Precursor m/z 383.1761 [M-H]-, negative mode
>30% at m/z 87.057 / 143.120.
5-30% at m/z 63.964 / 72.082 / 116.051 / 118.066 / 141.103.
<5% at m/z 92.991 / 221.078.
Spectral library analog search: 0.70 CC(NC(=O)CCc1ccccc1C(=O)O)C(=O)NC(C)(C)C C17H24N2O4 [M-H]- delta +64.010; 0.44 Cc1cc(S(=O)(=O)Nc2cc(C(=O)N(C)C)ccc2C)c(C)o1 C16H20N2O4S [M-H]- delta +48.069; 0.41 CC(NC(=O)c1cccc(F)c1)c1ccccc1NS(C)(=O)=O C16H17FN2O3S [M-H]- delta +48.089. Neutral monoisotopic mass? 384.1831. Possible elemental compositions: C17H28N4O4S (+0.7 ppm), C15H33N2O5PS (-3.7 ppm), C15H31ClFN4O2P (-6.1 ppm); 80 CHNOPSFCl formulas within 10 ppm. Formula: C17H28N4O4S. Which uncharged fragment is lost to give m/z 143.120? C10H12N2O3S. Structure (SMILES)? CNS(=O)(=O)Cc1ccc(CNC(=O)N(C)CC(=O)NC(C)(C)C)cc1. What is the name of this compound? N-tert-butyl-2-{methyl[({4-[(methylsulfamoyl)methyl]phenyl}methyl)carbamoyl]amino}acetamide. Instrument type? Bruker timsTOF Pro 2. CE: 60 eV. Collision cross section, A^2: 183.5.
